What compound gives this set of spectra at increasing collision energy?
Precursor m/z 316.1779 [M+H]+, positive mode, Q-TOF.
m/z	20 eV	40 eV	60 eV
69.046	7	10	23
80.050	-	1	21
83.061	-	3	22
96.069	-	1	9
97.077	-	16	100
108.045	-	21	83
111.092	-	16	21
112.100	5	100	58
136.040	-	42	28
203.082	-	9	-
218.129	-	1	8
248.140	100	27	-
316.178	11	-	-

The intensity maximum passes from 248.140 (C13H18N3O2+) at low energy to 97.077 (C5H9N2+) at high energy.
1. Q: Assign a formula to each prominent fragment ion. 248.140 C13H18N3O2+, 136.040 C7H6NO2+, 112.100 C6H12N2+, 111.092 C6H11N2+, 108.045 C6H6NO+, 97.077 C5H9N2+, 83.061 C4H7N2+, 80.050 C5H6N+
2. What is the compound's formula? C16H21N5O2
3. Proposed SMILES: CCN1CCN(C(=O)c2cc(C)nc(O)c2)CC1c1ncc[nH]1
